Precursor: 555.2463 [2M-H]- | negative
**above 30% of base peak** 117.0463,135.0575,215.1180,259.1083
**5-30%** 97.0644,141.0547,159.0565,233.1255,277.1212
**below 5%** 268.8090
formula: C14H18N2O4
smiles: CC(C)(CC(=O)O)CC(=O)Nc1ccccc1C(N)=O
name: 4-[(2-carbamoylphenyl)carbamoyl]-3,3-dimethylbutanoic acid
instrument: Bruker timsTOF Pro 2
collision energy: 60 eV
ccs: 230.3
